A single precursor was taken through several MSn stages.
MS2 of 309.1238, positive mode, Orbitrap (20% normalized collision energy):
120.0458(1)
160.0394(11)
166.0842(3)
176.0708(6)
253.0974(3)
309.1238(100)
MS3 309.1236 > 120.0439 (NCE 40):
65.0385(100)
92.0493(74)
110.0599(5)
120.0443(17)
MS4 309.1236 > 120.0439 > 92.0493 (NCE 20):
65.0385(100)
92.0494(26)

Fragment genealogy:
C18H17N2O3+ -(C11H11NO2)-> C7H6NO+ -(CO)-> C6H6N+
ADDUCT	[M+H]+
FORMULA	C18H16N2O3
SMILES	CCC(=O)Nc1ccc(-c2nc3c(C)cccc3c(=O)o2)cc1
